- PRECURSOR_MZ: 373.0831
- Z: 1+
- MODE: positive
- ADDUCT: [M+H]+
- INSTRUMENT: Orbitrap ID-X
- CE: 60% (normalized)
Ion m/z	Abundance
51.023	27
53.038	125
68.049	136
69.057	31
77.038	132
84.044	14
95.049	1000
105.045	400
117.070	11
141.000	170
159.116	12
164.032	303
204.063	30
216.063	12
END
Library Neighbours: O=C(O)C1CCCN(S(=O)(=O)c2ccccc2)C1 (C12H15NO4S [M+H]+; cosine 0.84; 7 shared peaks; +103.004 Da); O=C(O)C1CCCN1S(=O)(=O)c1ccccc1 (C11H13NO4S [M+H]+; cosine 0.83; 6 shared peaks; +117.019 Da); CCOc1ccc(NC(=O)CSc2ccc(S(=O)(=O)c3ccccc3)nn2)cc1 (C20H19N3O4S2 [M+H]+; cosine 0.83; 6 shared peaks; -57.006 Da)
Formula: C16H15F3N2O3S
Precursor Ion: C16H16F3N2O3S+
Fragments: 204.063 C9H9F3NO+, 164.032 C6H5F3NO+, 141.000 C6H5O2S+, 77.038 C6H5+, 69.057 C4H7N+, 68.049 C4H6N+, 53.038 C4H5+
Diagnostic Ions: 77.038 = phenyl
Rdbe: 9
Smiles: O=S(=O)(c1ccccc1)N1CCC(Oc2cc(C(F)(F)F)ccn2)C1
